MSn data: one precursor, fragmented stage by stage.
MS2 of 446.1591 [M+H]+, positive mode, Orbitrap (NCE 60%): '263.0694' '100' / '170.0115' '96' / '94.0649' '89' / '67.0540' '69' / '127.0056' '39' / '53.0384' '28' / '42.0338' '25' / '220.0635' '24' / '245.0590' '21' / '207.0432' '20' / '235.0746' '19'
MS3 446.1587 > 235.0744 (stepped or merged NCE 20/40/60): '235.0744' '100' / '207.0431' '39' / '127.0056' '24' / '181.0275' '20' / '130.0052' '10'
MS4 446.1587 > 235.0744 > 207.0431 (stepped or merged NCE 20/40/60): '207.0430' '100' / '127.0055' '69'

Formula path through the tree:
C21H25ClN5O4+ -(C10H13NO4)-> C11H12ClN4+ -(C2H4)-> C9H8ClN4+
Proposed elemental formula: C21H24ClN5O4. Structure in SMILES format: COc1cc(NC(=O)C2CCCN(c3nnc4ccc(Cl)cn34)C2)cc(OC)c1OC. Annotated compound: 1-{6-CHLORO-[1,2,4]TRIAZOLO[4,3-A]PYRIDIN-3-YL}-N-(3,4,5-TRIMETHOXYPHENYL)PIPERIDINE-3-CARBOXAMIDE.
